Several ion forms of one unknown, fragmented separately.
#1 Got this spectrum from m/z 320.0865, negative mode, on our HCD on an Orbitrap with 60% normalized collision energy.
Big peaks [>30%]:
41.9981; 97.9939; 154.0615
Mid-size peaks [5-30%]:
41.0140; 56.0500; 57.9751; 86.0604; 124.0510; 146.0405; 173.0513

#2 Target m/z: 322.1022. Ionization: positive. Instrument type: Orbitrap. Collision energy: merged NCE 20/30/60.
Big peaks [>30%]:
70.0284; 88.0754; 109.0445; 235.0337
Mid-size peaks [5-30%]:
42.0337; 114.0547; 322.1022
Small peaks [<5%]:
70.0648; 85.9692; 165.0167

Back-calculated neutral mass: 321.0938 from 320.0865 as [M-H]-; 321.0949 from 322.1022 as [M+H]+.
Deduce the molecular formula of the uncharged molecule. C15H16FN3O2S
Fragment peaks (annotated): from the [M+H]+ precursor, 235.0337 C11H8FN2OS+; 114.0547 C5H8NO2+; 109.0445 C7H6F+; 88.0754 C4H10NO+; 70.0284 C3H4NO+
Write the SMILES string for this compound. O=C(Nc1ncc(Cc2cccc(F)c2)s1)N1CCOCC1
